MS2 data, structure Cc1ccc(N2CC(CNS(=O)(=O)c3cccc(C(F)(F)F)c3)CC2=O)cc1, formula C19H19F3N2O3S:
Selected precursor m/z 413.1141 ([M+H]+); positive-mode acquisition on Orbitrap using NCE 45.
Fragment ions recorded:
84.0439   20 C4H6NO+ | 107.0724   16 C7H9N+ | 120.0802   100 C8H10N+ | 121.0880   72 C8H11N+ | 158.0958   16 C11H12N+ | 173.0318   16 | 279.1054   16 | 373.1014   35 C19H18FN2O3S+
